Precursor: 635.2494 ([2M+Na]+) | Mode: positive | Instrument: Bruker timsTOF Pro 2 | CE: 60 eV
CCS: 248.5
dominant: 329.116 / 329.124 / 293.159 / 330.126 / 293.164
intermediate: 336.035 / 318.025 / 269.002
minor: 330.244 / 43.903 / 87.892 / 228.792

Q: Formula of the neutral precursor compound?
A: C12H17F3N4O2
Q: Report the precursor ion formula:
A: C24H34F6N8NaO4+
Q: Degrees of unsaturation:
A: 5
